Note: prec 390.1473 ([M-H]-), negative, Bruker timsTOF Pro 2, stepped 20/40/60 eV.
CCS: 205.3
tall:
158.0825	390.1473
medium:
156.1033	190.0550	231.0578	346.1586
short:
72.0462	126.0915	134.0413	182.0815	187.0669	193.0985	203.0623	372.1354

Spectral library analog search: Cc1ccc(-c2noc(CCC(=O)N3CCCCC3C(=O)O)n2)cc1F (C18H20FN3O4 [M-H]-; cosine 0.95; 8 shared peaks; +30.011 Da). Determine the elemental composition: C19H22FN3O5. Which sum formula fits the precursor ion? C19H21FN3O5-. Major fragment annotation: 346.1586 C18H21FN3O3-, 231.0578 C12H8FN2O2-, 203.0623 C11H8FN2O-, 190.0550 C10H7FN2O-, 158.0825 C7H12NO3-, 156.1033 C8H14NO2-, 72.0462 C3H6NO-. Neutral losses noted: CO2 (carbon dioxide) to 346.1586. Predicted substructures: carboxylic acid, amide, benzene ring, aryl fluoride. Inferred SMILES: Cc1ccc(-c2noc(CCC(=O)N(CC(=O)O)C3CCOCC3)n2)cc1F.
